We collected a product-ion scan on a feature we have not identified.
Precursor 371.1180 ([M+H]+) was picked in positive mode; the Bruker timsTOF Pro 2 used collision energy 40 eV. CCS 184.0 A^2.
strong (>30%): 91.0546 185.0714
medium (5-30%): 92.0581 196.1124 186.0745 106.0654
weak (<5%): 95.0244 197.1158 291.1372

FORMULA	C18H18N4O3S
SMILES	NS(=O)(=O)Cc1ccc(NC(=O)c2cnn(Cc3ccccc3)c2)cc1
